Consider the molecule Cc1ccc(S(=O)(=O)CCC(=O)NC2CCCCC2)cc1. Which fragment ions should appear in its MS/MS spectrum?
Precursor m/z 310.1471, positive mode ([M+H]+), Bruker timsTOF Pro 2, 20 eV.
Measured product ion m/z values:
strong (>30%): 139.0221 211.0430 228.0694 310.1477
medium (5-30%): 100.1124 154.1236 213.0400
weak (<5%): 141.0193 230.0657
CCS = 178.6
